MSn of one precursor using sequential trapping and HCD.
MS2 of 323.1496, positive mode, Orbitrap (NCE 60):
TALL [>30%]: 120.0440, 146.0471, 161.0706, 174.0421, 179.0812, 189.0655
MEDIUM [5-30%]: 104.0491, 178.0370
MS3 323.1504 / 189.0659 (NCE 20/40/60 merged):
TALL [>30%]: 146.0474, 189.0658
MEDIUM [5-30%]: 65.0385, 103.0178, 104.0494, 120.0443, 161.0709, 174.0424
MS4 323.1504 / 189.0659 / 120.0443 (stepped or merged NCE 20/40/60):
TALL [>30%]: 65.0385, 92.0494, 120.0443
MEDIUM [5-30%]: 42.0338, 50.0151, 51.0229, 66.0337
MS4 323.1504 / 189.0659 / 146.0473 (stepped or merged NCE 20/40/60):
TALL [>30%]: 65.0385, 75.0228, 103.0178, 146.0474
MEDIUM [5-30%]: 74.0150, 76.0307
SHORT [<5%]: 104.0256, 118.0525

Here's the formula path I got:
C18H19N4O2+, minus C8H10N2 gives C10H9N2O2+, minus C2H3O gives C8H6N2O+
Q: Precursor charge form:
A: [M+H]+
Q: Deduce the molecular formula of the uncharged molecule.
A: C18H18N4O2
Q: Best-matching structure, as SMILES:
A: COc1c2ccc(C(=O)N3CCCc4cnccc43)cc2nn1C
